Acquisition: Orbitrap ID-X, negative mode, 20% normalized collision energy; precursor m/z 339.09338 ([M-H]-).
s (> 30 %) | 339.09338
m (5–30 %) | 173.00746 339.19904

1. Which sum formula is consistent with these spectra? C14H17FN4O3S
2. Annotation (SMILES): Cc1cc(F)cc(S(=O)(=O)N2CCCC(c3n[nH]c(=O)[nH]3)C2)c1
3. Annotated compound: 5-[1-(3-fluoro-5-methylbenzenesulfonyl)piperidin-3-yl]-2,3-dihydro-1H-1,2,4-triazol-3-one
